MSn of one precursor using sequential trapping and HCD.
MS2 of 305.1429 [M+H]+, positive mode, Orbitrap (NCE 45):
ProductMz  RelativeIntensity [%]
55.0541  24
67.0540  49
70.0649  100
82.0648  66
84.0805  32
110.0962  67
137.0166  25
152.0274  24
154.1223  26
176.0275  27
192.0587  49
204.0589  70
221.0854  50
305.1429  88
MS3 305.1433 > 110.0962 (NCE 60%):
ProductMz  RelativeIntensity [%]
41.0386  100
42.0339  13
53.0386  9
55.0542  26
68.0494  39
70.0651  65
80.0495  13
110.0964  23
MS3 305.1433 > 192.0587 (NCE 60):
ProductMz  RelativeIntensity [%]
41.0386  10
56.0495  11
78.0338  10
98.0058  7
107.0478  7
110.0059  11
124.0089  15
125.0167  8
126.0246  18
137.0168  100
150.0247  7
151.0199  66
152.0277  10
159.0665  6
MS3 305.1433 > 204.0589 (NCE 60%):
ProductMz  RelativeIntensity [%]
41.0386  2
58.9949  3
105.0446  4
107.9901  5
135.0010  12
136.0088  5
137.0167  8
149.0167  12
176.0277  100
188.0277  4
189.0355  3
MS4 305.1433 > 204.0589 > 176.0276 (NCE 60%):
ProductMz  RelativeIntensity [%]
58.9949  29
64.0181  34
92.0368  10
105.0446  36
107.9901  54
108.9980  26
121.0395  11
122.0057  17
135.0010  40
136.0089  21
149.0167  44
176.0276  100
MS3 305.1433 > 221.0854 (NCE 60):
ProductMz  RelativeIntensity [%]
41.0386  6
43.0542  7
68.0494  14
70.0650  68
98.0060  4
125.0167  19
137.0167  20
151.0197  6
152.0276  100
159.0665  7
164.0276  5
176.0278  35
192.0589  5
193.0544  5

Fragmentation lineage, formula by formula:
C15H21N4OS+ -(C8H9N3OS)-> C7H12N+
C15H21N4OS+ -(C6H11NO)-> C9H10N3S+
C15H21N4OS+ -(C5H11NO)-> C10H10N3S+ -(C2H4)-> C8H6N3S+
C15H21N4OS+ -(C5H8O)-> C10H13N4S+
FORMULA: C15H20N4OS
NAME: 1-(oxan-4-yl)-N-{[1,3]thiazolo[4,5-c]pyridin-2-yl}pyrrolidin-3-amine
SMILES: c1cc2sc(NC3CCN(C4CCOCC4)C3)nc2cn1
